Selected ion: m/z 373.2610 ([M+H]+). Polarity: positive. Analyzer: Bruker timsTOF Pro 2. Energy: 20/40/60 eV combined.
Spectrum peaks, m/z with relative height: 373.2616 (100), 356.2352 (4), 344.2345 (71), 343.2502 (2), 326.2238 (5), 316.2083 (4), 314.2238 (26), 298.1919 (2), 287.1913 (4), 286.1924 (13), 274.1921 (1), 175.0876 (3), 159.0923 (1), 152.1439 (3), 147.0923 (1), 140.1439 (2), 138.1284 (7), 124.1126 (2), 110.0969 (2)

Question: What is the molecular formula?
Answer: C21H32N4O2
Question: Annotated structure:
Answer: O=C(Cn1cnc2c1CCNC21CCOCC1)N1CCC(C2CCC2)CC1
